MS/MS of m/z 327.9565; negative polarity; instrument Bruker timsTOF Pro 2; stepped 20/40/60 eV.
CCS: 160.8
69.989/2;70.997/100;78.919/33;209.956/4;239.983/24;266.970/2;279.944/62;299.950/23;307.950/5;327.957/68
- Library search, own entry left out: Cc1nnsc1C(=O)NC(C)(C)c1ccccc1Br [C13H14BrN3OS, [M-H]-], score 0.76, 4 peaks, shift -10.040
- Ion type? [M-H]-
- Neutral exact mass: 328.9634
- Suggest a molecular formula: C11H9BrFN3OS
- Annotation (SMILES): Cc1nnsc1C(=O)Nc1ccc(Br)c(C)c1F
